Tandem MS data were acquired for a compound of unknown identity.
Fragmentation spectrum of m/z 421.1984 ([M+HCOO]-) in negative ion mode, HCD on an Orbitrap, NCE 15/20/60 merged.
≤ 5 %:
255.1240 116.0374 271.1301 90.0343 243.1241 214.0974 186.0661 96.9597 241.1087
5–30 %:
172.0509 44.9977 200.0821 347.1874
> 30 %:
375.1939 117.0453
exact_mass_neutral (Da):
376.2012
Ion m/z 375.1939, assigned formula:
C21H23N6O-
Neutral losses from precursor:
CH2O2 (formic acid from the adduct) to 375.1939
Composition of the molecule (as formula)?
C21H24N6O
Annotated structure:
n1cn(-c2ccc(C(=O)NCC3CCN(CCc4ccccc4)C3)cc2)nn1
